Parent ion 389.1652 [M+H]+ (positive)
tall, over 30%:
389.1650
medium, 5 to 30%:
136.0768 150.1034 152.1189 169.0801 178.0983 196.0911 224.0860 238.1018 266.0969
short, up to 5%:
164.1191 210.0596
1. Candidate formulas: C11H23ClF6N6 (+0.6 ppm), C19H24N4O3S (+2.6 ppm), C15H32O7S2 (-2.6 ppm), C18H26ClF5O (-3.4 ppm); 112 CHNOPSFCl formulas within 10 ppm
2. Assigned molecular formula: C19H24N4O3S
3. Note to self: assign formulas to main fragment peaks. 266.0969 C12H16N3O2S+, 238.1018 C11H16N3OS+, 224.0860 C10H14N3OS+, 196.0911 C9H14N3S+, 178.0983 C9H12N3O+, 152.1189 C8H14N3+, 150.1034 C8H12N3+, 136.0768 C8H10NO+
4. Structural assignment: COc1ccc(NC(=O)CSCC(=O)Nc2c3c(nn2C)CCCC3)cc1
5. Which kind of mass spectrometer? Bruker timsTOF Pro 2
6. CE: stepped 20/40/60 eV
7. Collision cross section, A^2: 193.2
